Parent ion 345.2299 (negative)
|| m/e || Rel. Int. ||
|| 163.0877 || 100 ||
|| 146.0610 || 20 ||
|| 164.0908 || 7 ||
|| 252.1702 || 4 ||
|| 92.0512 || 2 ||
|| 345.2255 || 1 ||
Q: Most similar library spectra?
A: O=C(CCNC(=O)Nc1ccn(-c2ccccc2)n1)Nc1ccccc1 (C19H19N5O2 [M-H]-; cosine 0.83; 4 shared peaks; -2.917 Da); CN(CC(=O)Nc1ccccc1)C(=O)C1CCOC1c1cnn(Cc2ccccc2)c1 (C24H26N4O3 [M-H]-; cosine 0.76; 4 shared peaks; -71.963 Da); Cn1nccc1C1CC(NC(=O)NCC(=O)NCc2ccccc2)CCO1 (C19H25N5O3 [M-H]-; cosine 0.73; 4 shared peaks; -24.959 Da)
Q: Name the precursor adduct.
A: [M-H]-
Q: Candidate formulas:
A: C19H30N4O2 (+0.9 ppm), C14H31ClN8 (+3.3 ppm), C14H30F4N4O (+4.6 ppm), C12H27FN10O (+5.3 ppm); 16 CHNOPSFCl formulas within 10 ppm
Q: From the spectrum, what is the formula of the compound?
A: C19H30N4O2
Q: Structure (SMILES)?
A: CC(C)CN1CCC(CNC(=O)NCCC(=O)Nc2ccccc2)C1
Q: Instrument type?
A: Bruker timsTOF Pro 2
Q: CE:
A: 20 eV
Q: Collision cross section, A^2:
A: 187.2
